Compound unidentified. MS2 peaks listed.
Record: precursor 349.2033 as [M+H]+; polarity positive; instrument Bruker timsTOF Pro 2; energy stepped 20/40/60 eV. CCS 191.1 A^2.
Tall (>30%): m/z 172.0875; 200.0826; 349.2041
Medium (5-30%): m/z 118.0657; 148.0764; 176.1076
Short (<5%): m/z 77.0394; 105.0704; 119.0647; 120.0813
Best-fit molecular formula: C21H24N4O
Groups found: amide; benzene ring
Which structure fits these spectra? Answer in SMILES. CCN(C(=O)Cc1nnc(-c2ccccc2)n1C)c1cc(C)ccc1C
Name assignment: N-(2,5-dimethylphenyl)-N-ethyl-2-(4-methyl-5-phenyl-4H-1,2,4-triazol-3-yl)acetamide
